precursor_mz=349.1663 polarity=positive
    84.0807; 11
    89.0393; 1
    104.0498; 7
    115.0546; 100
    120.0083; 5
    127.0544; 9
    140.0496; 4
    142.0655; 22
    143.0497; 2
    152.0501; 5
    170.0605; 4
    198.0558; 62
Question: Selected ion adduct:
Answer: [M+H]+
Question: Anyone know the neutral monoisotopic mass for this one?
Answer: 348.1586
Question: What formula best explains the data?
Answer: C20H20N4O2
Question: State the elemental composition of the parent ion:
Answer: C20H21N4O2+
Question: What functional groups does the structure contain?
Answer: amide; benzene ring; pyridine; piperidine; pyrazole
Question: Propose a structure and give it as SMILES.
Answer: O=C(c1ccc(-c2ccccc2)[nH]c1=O)N1CCCC(n2cccn2)C1
Question: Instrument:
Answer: Bruker timsTOF Pro 2
Question: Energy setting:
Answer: 60 eV
Question: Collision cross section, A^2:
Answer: 183.5
